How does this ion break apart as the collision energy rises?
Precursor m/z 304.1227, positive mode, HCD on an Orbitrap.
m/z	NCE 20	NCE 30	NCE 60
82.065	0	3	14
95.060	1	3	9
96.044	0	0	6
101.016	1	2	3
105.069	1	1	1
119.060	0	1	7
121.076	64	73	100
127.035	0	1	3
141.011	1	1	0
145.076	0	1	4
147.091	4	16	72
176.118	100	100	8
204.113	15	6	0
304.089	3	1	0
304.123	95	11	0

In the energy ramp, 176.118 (C10H14N3+) starts as the base peak and 121.076 (C7H9N2+) ends as it.
1. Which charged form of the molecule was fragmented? [M+H]+
2. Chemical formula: C14H17N5OS
3. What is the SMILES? O=C(CN1CCN(c2ccccn2)CC1)Nc1nccs1
